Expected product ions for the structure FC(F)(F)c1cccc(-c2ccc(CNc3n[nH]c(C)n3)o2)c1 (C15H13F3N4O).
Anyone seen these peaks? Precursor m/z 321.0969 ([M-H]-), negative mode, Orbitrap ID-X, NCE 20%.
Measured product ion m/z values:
96.044 56
97.052 22 C3H5N4-
123.068 23
175.063 80 C8H7N4O-
187.038 321
321.097 999 C15H12F3N4O-
